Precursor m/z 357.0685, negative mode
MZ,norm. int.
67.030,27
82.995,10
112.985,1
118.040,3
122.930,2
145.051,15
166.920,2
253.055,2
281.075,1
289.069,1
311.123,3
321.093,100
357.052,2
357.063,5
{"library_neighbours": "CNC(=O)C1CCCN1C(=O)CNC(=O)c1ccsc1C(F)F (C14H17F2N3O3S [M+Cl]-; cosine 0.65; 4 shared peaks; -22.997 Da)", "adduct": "[M+Cl]-", "candidate_formulas": "C7H20ClFN6O3S (+0.3 ppm), C15H15F5O2 (-0.4 ppm), C16H14N6S (-3.0 ppm), C16H11FN6O (+3.9 ppm), C11H17F2N4O3P (-4.8 ppm); 37 CHNOPSFCl formulas within 5 ppm", "formula": "C16H14N6S", "groups": "pyridine, thiophene, pyrazole, pyrimidine", "smiles": "n1(C(CNc2ncnc3ncccc23)c2ccsc2)cccn1", "instrument": "Orbitrap ID-X", "collision_energy": "stepped or merged NCE 15/20/60"}
